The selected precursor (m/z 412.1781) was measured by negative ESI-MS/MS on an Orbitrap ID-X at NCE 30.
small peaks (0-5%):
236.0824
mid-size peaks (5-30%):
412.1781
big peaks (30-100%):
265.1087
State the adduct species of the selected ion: [M-H]-. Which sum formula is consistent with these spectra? C24H23N5O2. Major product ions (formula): 265.1087 C15H13N4O-. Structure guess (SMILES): CCc1cccc(NC(=O)N2CCc3nc4cc(-c5ccccc5)[nH]n4c(=O)c3C2)c1.
